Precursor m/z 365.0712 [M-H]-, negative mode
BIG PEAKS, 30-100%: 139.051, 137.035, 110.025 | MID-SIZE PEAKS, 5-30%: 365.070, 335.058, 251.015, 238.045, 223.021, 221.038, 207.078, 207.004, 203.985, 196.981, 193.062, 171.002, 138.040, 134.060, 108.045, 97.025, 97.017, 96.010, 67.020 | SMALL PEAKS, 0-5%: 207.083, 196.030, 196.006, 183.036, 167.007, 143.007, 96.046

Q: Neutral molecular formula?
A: C17H16ClFN2O4
Q: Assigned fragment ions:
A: 335.058 C16H13ClFN2O3-; 238.045 C12H10ClFNO-; 196.981 C9H3ClFO2-; 171.002 C8H5ClFO-; 139.051 C6H7N2O2-; 137.035 C6H5N2O2-; 110.025 C5H4NO2-; 108.045 C6H6NO-
Q: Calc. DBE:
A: 10
Q: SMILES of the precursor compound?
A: O=C1NC(=O)C2CN(C(=O)C3CCOC3c3ccc(Cl)c(F)c3)CC12
Q: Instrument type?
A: Bruker timsTOF Pro 2
Q: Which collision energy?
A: 60 eV
Q: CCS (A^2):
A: 182.9
